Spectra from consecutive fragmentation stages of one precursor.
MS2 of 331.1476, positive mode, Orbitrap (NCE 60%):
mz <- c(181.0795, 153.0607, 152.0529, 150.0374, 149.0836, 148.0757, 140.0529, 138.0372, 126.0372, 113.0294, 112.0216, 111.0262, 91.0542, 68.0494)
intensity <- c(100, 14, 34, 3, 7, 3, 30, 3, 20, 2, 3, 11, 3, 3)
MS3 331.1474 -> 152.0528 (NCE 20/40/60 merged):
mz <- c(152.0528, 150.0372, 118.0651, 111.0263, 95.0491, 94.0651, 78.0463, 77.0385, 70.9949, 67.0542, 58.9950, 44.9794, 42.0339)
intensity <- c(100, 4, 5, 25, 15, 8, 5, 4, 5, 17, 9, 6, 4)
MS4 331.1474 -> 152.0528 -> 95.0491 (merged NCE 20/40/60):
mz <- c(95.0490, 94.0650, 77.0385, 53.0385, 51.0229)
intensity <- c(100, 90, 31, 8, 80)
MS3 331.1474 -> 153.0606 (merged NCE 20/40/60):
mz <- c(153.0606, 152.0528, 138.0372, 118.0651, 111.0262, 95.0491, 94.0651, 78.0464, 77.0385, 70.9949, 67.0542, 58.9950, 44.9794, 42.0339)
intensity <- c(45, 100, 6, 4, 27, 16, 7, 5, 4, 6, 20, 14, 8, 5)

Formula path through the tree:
C18H23N2O2S+ -(C10H13NO2)-> C8H10NS+
C18H23N2O2S+ -(C10H12NO2)-> C8H11NS+
Give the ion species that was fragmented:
[M+H]+
Anyone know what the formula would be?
C18H22N2O2S
SMILES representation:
c1c(C)cccc1OCC(=O)N(C)C1CCCc2nc(C)sc21
